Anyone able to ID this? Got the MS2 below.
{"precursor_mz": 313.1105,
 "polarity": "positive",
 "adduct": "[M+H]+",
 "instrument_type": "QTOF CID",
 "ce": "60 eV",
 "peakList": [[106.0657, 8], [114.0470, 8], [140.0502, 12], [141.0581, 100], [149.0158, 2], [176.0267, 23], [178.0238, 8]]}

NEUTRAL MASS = 312.1029
PRECURSOR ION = C18H18ClN2O+
FRAGMENTS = 176.0267 C10H7ClN+; 141.0581 C10H7N+; 140.0502 C10H6N+
FORMULA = C18H17ClN2O
RDBE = 11
GROUPS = alcohol; aniline nitrogen; benzene ring; pyridine; aryl chloride
SMILES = OCCc1ccc(NCc2cc(Cl)cc3cccnc23)cc1
